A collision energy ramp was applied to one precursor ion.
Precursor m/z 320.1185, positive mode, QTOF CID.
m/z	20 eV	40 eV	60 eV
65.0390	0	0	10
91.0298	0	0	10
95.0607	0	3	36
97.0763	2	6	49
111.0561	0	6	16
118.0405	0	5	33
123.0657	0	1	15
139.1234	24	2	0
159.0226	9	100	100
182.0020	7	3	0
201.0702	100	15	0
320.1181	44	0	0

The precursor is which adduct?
[M+H]+
Identify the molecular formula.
C14H17N5O2S
Tentative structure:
Cc1nn(C(C)C)c(C)c1S(=O)(=O)Nc1ccnc(C#N)c1
Putative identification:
N-(2-cyanopyridin-4-yl)-3,5-dimethyl-1-(propan-2-yl)-1H-pyrazole-4-sulfonamide
